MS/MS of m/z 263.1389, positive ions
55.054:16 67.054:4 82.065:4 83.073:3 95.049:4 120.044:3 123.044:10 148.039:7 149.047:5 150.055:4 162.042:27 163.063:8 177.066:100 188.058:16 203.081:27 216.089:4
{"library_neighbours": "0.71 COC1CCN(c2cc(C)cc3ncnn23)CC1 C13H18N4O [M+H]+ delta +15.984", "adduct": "[M+H]+", "formula": "C14H18N2O3", "fragments": "203.081 C11H11N2O2+, 188.058 C10H8N2O2+, 177.066 C9H9N2O2+, 162.042 C8H6N2O2+, 150.055 C8H8NO2+, 149.047 C8H7NO2+, 148.039 C8H6NO2+, 55.054 C4H7+", "groups": "methoxy, benzene ring, piperidine", "smiles": "c1cc(OC)cc2nc(N3CCC(OC)CC3)oc12", "instrument": "Orbitrap ID-X", "collision_energy": "60% (normalized)"}
